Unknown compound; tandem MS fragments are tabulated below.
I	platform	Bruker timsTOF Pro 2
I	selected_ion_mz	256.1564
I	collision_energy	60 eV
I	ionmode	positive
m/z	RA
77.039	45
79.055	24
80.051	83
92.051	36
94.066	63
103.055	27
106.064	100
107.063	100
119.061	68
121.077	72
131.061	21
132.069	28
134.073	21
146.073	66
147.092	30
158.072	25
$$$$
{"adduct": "[M+H]+", "precursor_ion": "C14H18N5+", "fragments": "121.077 C7H9N2+, 119.061 C7H7N2+, 107.063 C6H7N2+, 106.064 C7H8N+, 80.051 C5H6N+", "formula": "C14H17N5", "rdbe": "9", "smiles": "Cc1cnn(C2CN(c3ncnc4c3CCC4)C2)c1", "name": "1-(1-{5H,6H,7H-cyclopenta[d]pyrimidin-4-yl}azetidin-3-yl)-4-methyl-1H-pyrazole"}
